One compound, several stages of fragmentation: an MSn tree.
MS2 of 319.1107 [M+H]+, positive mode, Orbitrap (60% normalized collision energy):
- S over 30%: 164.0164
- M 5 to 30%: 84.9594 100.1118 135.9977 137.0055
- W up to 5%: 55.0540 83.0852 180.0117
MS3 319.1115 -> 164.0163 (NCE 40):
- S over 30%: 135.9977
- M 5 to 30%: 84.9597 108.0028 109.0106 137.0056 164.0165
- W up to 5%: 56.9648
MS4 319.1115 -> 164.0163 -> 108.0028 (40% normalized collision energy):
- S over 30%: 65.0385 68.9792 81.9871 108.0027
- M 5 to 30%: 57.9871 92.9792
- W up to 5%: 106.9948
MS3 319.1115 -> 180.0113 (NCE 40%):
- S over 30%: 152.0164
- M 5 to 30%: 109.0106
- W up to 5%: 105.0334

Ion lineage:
C16H19N2O3S+ -(C8H13NO2)-> C8H6NOS+
C16H19N2O3S+ -(C8H13NO)-> C8H6NO2S+
Question: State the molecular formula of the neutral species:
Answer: C16H18N2O3S
Question: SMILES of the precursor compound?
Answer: CC1CCCCN1C(=O)Cn1c(=O)sc2ccccc2c1=O
